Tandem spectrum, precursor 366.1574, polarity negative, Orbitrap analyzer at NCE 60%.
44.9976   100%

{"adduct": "[M+HCOO]-", "neutral_mass": "321.1590", "formula": "C18H19N5O", "smiles": "c1(-c2ccccc2)cn(C2CCN(C(=O)Cn3cccc3)C2)nn1"}
